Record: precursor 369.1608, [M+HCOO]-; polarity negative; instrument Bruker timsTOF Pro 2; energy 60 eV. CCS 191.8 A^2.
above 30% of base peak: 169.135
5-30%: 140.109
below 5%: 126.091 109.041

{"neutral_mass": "324.1620", "formula": "C15H24N4O2S", "fragments": "169.135 C9H17N2O-; 140.109 C8H14NO-; 126.091 C7H12NO-", "rdbe": "6", "smiles": "Cc1ncsc1CNC(=O)NCCNC(=O)CC1CCCC1"}
